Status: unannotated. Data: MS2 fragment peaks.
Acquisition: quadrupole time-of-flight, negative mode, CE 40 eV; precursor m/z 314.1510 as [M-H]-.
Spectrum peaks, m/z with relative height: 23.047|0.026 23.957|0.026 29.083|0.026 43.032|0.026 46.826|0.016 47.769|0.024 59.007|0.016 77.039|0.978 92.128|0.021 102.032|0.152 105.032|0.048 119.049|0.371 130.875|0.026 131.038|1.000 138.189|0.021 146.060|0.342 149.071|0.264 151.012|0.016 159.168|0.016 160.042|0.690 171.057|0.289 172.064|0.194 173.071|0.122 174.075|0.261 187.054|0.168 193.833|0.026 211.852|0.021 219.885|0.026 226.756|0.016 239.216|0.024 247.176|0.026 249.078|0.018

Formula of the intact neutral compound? C17H21N3O3. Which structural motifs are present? alcohol; urea; benzene ring; piperidine. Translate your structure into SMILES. Cc1noc(-c2ccccc2)c1NC(=O)N1CC(C)CC(O)C1.
